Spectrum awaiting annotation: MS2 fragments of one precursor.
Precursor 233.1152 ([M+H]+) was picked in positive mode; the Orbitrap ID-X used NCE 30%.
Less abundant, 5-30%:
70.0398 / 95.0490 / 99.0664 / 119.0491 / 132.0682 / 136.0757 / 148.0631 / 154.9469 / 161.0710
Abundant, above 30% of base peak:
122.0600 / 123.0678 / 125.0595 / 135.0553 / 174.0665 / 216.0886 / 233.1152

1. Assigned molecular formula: C10H12N6O
2. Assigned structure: COc1ccc(N=Nc2c(N)n[nH]c2N)cc1
